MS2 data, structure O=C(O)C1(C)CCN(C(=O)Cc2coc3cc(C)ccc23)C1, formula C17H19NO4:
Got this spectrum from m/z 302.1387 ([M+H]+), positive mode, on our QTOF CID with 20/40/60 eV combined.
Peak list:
• 67.0545 : 0.04 (C5H7+)
• 68.0496 : 0.02 (C4H6N+)
• 82.0654 : 0.06 (C5H8N+)
• 84.0811 : 0.70 (C5H10N+)
• 91.0545 : 0.11 (C7H7+)
• 112.0760 : 0.20 (C6H10NO+)
• 115.0545 : 0.18 (C9H7+)
• 117.0701 : 0.08 (C9H9+)
• 128.0710 : 0.16 (C6H10NO2+)
• 130.0867 : 0.47 (C6H12NO2+)
• 145.0654 : 0.76 (C10H9O+)
• 156.0658 : 0.10 (C7H10NO3+)
• 173.0596 : 0.02 (C11H9O2+)
• 256.1333 : 0.08 (C16H18NO2+)
• 302.1395 : 1.00 (C17H20NO4+)
CCS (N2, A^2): 172.0
